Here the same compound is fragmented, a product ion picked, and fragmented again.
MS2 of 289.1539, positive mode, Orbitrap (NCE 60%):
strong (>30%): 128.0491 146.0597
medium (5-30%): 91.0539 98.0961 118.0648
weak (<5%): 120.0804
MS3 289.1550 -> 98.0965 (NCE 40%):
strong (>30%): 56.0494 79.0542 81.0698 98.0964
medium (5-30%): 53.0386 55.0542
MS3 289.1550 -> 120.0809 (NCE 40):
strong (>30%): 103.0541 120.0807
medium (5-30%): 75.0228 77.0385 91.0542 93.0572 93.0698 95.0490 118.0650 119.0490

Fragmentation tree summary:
C16H21N2O3+ -(C10H9NO3)-> C6H12N+
C16H21N2O3+ -(C8H11NO3)-> C8H10N+
What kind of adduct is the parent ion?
[M+H]+
What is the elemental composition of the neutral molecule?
C16H20N2O3
Elucidated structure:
C1Cc2ccccc2N1C(=O)NC1(C(=O)O)CCCCC1
